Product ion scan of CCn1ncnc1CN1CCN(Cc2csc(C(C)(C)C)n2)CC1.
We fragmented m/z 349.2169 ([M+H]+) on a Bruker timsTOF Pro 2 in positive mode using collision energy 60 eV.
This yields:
70.065	3	C4H8N+
70.995	5
82.065	2	C5H8N+
83.060	19	C4H7N2+
85.011	3
95.049	4	C4H5N3+
97.076	15	C5H9N2+
98.006	17	C4H4NS+
98.084	100	C5H10N2+
112.021	7
122.084	5
126.038	6	C6H8NS+
153.061	3	C8H11NS+
154.069	9	C8H12NS+
168.085	5	C9H14NS+
209.111	3	C11H17N2S+
CCS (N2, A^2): 184.0
